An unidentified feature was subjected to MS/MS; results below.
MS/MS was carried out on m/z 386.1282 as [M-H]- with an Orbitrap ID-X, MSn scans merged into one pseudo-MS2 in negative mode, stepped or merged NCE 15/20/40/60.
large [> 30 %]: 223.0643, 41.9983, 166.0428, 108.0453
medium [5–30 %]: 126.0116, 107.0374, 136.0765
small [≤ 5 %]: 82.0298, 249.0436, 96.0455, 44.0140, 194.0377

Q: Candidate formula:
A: C20H22ClN3O3
Q: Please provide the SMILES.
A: C(NC(=O)Nc1ccccc1OCC)C1CC(=O)N(c2ccc(Cl)cc2)C1
